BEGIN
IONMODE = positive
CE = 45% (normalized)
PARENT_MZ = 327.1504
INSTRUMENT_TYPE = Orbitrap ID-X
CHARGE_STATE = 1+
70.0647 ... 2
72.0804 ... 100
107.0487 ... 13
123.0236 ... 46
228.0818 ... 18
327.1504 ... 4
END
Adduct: [M+H]+
Formula: C19H19FN2O2
Diagnostic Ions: 70.0647 = pyrrolinium (proline/pyrrolidine immonium)
Rdbe: 11
Smiles: O=C(Nc1ccc(CC(=O)N2CCCC2)cc1)c1cccc(F)c1
